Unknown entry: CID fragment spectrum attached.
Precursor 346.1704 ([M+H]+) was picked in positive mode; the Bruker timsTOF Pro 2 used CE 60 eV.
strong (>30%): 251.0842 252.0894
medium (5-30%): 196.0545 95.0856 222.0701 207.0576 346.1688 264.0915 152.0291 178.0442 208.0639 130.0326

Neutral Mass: 345.1623
Precursor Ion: C17H24N5OS+
Fragments: 264.0915 C11H14N5OS+, 251.0842 C10H13N5OS+, 208.0639 C8H10N5S+, 95.0856 C7H11+
Formula: C17H23N5OS
Rdbe: 9
Groups: aniline nitrogen; morpholine; thiazole
Smiles: C1C2CCCC1Cn1c(nnc1-c1csc(N3CCOCC3)n1)C2
